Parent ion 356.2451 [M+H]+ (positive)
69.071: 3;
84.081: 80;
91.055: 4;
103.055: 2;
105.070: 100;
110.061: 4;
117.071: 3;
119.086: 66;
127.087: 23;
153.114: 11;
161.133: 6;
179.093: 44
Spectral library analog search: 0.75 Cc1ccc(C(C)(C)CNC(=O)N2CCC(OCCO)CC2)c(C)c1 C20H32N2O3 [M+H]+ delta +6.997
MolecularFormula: C20H29N5O
Structural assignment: Cc1cccc(C(NC(=O)N2CCCC(n3cncn3)C2)C(C)(C)C)c1
Instrument: Bruker timsTOF Pro 2
CE: 40 eV
CCS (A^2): 188.1
